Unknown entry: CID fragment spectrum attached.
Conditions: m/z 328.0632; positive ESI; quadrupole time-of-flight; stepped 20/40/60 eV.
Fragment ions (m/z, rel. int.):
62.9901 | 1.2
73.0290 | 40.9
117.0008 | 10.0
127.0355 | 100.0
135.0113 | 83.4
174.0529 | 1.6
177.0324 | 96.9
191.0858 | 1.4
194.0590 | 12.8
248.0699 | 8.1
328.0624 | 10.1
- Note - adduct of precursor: [M+H]+
- Exact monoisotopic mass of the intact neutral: 327.0552
- What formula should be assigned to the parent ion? C12H14F4NO3S+
- Fragment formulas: 194.0590 C8H8F4N+; 177.0324 C8H5F4+; 135.0113 C4H7O3S+
- Write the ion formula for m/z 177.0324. C8H5F4+
- Single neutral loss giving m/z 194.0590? C4H6O3S
- what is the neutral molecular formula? C12H13F4NO3S
- Total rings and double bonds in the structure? 5
- What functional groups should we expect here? amide, sulfone, benzene ring, trifluoromethyl, aryl fluoride
- Propose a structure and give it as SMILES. c1cc(C(NC(=O)CCS(C)(=O)=O)C(F)(F)F)ccc1F
